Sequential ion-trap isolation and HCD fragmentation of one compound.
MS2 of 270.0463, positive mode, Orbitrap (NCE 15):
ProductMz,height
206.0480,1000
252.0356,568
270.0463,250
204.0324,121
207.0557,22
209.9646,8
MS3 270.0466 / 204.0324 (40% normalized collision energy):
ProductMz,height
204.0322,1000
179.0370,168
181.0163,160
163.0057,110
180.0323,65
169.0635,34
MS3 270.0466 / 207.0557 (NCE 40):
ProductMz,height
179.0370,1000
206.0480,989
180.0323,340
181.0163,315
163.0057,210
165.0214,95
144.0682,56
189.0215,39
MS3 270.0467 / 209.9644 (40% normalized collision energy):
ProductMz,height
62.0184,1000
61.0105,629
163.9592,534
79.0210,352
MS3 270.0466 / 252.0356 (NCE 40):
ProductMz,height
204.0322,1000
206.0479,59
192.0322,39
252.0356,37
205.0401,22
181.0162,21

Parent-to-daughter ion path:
C11H13ClN3OS+, minus CH6OS gives C10H7ClN3+
C11H13ClN3OS+, minus CH3OS gives C10H10ClN3+
C11H13ClN3OS+, minus H2O gives C11H11ClN3S+
Q: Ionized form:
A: [M+H]+
Q: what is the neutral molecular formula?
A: C11H12ClN3OS
Q: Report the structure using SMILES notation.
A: C[S+]([O-])CCNc1ccc2cc(Cl)cnc2n1
